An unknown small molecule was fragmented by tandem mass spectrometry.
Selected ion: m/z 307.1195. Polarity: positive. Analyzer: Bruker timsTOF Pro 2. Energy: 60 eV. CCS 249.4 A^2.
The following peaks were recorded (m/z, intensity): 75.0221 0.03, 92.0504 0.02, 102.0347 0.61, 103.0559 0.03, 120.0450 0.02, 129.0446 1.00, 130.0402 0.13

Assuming [M+H]+, what neutral mass results? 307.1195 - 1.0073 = 306.1122 Da.
Within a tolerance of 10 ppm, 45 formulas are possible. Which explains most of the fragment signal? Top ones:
C10H14N10S -0.5 ppm, 100%
C17H14N4O2 +1.8 ppm, 100%
C14H15FN4O3 -1.9 ppm, 100%
C15H19N2O3P -3.6 ppm, 100%
C12H15ClN8 +4.6 ppm, 100%
Fragments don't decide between C17H14N4O2 and C10H14N10S here. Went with C17H14N4O2 (+1.8 ppm, RDBE 13).
Fragment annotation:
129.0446 C8H5N2+, loss of C9H10N2O2
103.0559 C8H7+, loss of C9H8N4O2
102.0347 C7H4N+, loss of C10H11N3O2
Structural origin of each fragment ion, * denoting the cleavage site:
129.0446 *c1cnc2ccccc2n1
102.0347 *NC(*)c1ccccc1
Name: 2-phenyl-2-[(quinoxalin-2-yl)formamido]acetamide; Formula: C17H14N4O2; SMILES: NC(=O)C(NC(=O)c1cnc2ccccc2n1)c1ccccc1
